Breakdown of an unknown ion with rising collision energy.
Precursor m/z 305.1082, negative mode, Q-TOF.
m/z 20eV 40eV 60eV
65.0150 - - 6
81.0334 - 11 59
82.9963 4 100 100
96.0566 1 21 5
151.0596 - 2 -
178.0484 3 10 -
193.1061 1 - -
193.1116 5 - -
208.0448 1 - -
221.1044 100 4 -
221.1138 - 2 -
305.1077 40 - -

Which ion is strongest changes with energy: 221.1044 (C10H13N4O2-) at the low end, 82.9963 (C4H3S-) at the high end.
Question: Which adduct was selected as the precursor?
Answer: [M-H]-
Question: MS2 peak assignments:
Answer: 221.1044 C10H13N4O2-; 178.0484 C7H6N4O2-; 96.0566 C4H6N3-; 82.9963 C4H3S-; 81.0334 C5H5O-
Question: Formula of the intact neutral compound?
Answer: C14H18N4O2S
Question: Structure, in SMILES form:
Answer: CC(C)C(NC(=O)c1cccs1)C(=O)Nc1ccn(C)n1
